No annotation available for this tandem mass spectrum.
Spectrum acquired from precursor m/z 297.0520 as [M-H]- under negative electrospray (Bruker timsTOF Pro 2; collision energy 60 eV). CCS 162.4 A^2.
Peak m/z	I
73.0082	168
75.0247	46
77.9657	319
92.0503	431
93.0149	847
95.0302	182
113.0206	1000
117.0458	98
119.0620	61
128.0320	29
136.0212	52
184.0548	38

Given [M-H]-, one obtains M = 297.0520 + 1.0073 = 298.0593 Da.
Accurate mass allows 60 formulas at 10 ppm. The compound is C13H12F2N2O2S (+1.7 ppm, 8 rings plus double bonds).
MS2 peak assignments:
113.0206 C6H3F2-, loss of C7H8N2O2S
95.0302 C6H4F-, loss of C7H7FN2O2S
93.0149 C6H2F-, loss of C7H9FN2O2S
92.0503 C6H6N-, loss of C7H5F2NO2S
77.9657 NO2S-, loss of C13H11F2N
Here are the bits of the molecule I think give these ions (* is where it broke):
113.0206 *c1cccc(F)c1F
92.0503 *Cc1cccnc1
77.9657 *NS(*)(=O)=O
The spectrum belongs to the C13H12F2N2O2S compound c1cncc(CCNS(=O)(=O)c2cccc(F)c2F)c1.
